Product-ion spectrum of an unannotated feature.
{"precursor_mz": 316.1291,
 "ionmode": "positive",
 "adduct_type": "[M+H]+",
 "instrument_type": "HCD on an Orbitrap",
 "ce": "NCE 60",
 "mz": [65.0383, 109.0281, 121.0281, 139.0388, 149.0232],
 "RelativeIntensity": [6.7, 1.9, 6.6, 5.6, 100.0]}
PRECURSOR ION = C16H18N3O4+
FORMULA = C16H17N3O4
RDBE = 10
SMILES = c1c(C(=O)N2CCC(c3cc(N)on3)CC2)ccc2c1OCO2
NAME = 3-[1-(2H-1,3-BENZODIOXOLE-5-CARBONYL)PIPERIDIN-4-YL]-1,2-OXAZOL-5-AMINE
